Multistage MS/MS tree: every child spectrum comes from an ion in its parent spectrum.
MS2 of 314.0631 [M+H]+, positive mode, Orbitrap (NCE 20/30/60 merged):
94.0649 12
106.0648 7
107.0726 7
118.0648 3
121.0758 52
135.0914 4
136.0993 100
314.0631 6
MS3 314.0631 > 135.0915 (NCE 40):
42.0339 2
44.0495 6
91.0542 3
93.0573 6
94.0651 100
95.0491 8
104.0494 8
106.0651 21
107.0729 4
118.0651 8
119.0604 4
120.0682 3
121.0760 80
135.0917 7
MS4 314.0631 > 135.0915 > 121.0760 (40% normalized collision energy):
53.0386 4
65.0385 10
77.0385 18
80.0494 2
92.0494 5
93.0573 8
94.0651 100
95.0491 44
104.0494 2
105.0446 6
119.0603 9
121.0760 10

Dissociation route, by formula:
C12H16N3O3S2+ -(C4H5NO3S2)-> C8H11N2+ -(CH2)-> C7H9N2+
Q: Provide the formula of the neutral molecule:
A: C12H15N3O3S2
Q: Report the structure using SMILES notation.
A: COc1cc(S(=O)(=O)Nc2ccccc2N(C)C)sn1
